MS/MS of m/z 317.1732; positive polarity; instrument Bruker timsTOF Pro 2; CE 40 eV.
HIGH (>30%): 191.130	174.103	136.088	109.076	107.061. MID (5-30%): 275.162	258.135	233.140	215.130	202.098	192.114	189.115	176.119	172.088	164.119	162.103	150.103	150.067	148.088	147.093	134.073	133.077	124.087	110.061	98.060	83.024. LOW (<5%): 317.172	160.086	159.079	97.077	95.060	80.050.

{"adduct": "[M+H]+", "formula": "C15H20N6O2", "name": "N-[1-(3,6-dimethylpyrazin-2-yl)-3-(3-methyl-1,2,4-oxadiazol-5-yl)pyrrolidin-3-yl]acetamide", "smiles": "Cc1ncc(C)nc1N1CCC(NC(C)=O)(c2nc(C)no2)C1"}
